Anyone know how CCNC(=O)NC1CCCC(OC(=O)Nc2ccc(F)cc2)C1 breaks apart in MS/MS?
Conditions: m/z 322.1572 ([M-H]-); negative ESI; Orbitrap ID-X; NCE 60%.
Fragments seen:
114.0917 | 999
112.0761 | 257
57.0340 | 146
95.0496 | 97
87.0556 | 75
41.9980 | 61
158.0813 | 47
185.1285 | 41
